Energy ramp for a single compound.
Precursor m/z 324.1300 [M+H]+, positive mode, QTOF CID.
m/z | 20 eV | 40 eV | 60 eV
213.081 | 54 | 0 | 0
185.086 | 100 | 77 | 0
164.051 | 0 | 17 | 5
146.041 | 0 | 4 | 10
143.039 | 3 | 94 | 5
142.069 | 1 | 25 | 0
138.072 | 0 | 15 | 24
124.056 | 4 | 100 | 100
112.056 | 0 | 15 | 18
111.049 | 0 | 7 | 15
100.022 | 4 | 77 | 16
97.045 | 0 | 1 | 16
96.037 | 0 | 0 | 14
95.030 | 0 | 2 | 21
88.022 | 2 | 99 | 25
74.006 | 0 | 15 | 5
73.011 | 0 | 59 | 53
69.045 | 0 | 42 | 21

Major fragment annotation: 213.081 C8H13N4OS+, 164.051 C9H7FNO+, 146.041 C9H5FN+, 143.039 C4H7N4S+, 138.072 C8H9FN+, 124.056 C7H7FN+, 112.056 C6H7FN+, 111.049 C6H6FN+. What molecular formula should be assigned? C14H18FN5OS. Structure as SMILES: C(C)Cn1nnnc1CSC(C)C(=O)Nc1cccc(F)c1. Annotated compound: N-(3-fluorophenyl)-2-{[(1-propyl-1H-1,2,3,4-tetrazol-5-yl)methyl]sulfanyl}propanamide.
